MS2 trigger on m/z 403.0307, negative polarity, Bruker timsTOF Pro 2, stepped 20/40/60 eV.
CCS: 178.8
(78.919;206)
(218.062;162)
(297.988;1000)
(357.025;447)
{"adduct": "[M+HCOO]-", "formula": "C14H16BrFN2O3", "rdbe": "7", "smiles": "NC(=O)CC1(O)CCCN(C(=O)c2cc(F)cc(Br)c2)C1"}
